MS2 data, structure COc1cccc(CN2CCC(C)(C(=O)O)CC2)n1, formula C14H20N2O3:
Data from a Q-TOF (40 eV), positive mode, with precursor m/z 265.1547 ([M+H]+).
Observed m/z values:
77.040:12[C6H5+] 94.066:11[C6H8N+] 107.038:8[C6H5NO+] 110.098:13[C7H12N+] 122.061:100[C7H8NO+] 151.088:41[C8H11N2O+] 156.103:46[C8H14NO2+] 247.145:9[C14H19N2O2+]
CCS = 159.9
